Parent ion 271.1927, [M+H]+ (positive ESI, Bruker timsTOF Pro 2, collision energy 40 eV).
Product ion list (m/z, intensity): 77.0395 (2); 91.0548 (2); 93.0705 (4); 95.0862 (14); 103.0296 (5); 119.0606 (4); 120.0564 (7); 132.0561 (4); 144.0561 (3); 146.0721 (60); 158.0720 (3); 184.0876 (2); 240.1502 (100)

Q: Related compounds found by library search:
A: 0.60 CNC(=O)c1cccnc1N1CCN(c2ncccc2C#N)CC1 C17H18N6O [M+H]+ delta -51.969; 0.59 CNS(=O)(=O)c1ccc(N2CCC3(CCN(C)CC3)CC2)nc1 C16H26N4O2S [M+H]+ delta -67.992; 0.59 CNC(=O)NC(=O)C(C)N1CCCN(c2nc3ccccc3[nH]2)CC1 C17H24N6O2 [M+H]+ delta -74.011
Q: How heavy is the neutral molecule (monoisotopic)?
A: 270.1844
Q: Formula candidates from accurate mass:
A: C13H23FN4O (-0.6 ppm), C16H22N4 (+3.6 ppm), C10H24F2N4O2 (-4.8 ppm), C15H26O4 (+8.6 ppm), C13H26N4S (-8.9 ppm); 6 CHNOPSFCl formulas within 10 ppm
Q: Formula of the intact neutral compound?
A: C16H22N4
Q: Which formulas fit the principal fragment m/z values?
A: 240.1502 C15H18N3+; 146.0721 C8H8N3+; 132.0561 C7H6N3+; 120.0564 C6H6N3+; 119.0606 C7H7N2+; 103.0296 C6H3N2+; 95.0862 C7H11+; 93.0705 C7H9+
Q: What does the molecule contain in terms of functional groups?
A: tertiary amine; nitrile; pyridine; piperazine
Q: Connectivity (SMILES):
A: N1(c2ccc(C#N)cn2)CCN(C)C2(CCCCC2)C1
